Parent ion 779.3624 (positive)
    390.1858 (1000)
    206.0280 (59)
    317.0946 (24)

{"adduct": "[2M+H]+", "formula": "C20H27N3O3S", "smiles": "CN(C(=O)C1CCN(C(=O)c2ccc3c(c2)NC(=O)CCS3)CC1)C(C)C", "instrument": "Bruker timsTOF Pro 2", "collision_energy": "40 eV", "ccs": "268.6"}
